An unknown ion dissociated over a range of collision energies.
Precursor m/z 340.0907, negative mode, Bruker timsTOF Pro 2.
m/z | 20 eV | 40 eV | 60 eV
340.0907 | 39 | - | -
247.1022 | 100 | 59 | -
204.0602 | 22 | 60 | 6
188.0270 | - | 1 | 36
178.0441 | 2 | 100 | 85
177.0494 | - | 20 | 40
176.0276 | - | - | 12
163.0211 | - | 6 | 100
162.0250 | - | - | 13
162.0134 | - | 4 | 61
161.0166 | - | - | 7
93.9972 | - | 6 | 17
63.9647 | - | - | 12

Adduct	[M-H]-
Fragments	247.1022 C12H15N4S-; 204.0602 C10H10N3S-; 178.0441 C8H8N3S-; 177.0494 C9H9N2S-; 162.0250 C8H6N2S-; 162.0134 C7H4N3S-; 93.9972 CH4NO2S-
Formula	C13H19N5O2S2
Name	4-{6-ethylthieno[2,3-d]pyrimidin-4-yl}-N-methylpiperazine-1-sulfonamide
Smiles	S(=O)(=O)(NC)N1CCN(c2ncnc3sc(CC)cc23)CC1
